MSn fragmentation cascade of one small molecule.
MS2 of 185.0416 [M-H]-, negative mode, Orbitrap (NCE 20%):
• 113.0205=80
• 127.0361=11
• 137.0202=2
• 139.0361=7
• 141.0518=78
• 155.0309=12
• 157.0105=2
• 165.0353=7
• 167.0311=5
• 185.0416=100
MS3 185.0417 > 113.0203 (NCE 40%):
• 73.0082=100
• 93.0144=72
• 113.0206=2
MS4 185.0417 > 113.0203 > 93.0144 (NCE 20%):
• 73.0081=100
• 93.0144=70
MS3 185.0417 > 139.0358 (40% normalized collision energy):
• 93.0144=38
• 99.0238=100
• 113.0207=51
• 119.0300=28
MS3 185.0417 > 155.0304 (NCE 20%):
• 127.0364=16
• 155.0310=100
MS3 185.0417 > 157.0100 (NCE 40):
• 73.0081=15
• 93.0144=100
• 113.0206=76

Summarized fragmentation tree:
C9H7F2O2- -(C3H4O2)-> C6H3F2- -(FH)-> C6H2F-
C9H7F2O2- -(CH2O2)-> C8H5F2-
C9H7F2O2- -(CH2O)-> C8H5F2O-
C9H7F2O2- -(C2H4)-> C7H3F2O2-
Q: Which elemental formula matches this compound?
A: C9H8F2O2
Q: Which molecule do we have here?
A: 3,4-Difluorohydrocinnamic acid
Q: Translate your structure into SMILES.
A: O=C(O)CCc1ccc(F)c(F)c1
